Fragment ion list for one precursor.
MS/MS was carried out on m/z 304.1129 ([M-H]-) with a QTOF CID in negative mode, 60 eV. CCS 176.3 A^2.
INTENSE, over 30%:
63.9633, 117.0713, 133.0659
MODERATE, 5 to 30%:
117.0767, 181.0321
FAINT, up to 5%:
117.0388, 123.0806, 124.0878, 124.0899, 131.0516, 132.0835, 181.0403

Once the [M-H]- adduct is accounted for, M = 304.1129 + 1.0073 = 305.1202 Da.
Exam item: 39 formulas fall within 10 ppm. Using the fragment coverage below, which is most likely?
C15H19N3O2S +1.2 ppm, 98%
C12H20FN3O3S -2.5 ppm, 96%
C13H24NO3PS -4.2 ppm, 98%
Candidate C15H19N3O2S preferred (+1.2 ppm, RDBE 8); candidates such as C13H24NO3PS achieve the same coverage only with more heteroatom kinds.
Consistent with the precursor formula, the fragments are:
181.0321 C9H9O2S-, loss of C6H9N3
117.0713 C9H9-, loss of C6H9N3O2S
63.9633 O2S-, loss of C15H18N3
Substructure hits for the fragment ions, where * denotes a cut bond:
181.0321 *S(=O)(=O)c1ccc2c(c1)CCC2
117.0713 *c1ccc2c(c1)CCC2
With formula C15H19N3O2S, the structure that explains the spectrum is CCCc1cc(NS(=O)(=O)c2ccc3c(c2)CCC3)n[nH]1.
